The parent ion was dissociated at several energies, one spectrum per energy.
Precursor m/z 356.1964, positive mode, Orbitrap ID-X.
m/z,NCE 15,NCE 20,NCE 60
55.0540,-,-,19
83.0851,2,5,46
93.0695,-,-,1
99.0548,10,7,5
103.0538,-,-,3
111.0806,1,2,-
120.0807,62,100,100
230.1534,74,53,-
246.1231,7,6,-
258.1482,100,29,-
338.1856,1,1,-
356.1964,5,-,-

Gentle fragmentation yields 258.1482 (C16H20NO2+) as the main ion, while stronger fragmentation makes 120.0807 (C8H10N+) the main ion.
Adduct	[M+H]+
Fragments	258.1482 C16H20NO2+; 230.1534 C15H20NO+; 120.0807 C8H10N+; 83.0851 C6H11+; 55.0540 C4H7+
Formula	C20H25N3O3
Smiles	Cc1cc(NC(=O)C(Cc2ccccc2)NC(=O)C2CCCCC2)no1
